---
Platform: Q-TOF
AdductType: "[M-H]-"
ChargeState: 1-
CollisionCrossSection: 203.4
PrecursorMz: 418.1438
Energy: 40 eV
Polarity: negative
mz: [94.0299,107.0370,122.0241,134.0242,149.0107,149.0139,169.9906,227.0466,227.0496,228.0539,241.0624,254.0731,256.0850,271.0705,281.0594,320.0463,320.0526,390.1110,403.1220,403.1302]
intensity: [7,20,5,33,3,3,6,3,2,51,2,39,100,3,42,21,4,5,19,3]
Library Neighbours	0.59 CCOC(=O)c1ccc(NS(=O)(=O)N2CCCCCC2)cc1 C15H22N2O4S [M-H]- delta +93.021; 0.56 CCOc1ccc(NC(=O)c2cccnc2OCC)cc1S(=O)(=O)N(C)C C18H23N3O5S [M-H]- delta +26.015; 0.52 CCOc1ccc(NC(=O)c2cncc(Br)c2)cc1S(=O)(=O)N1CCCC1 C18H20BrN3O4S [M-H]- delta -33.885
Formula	C20H25N3O5S
Rdbe	10
Smiles	CCOc1ncccc1C(=O)Nc1ccc(OC)c(S(=O)(=O)N2CCCCC2)c1
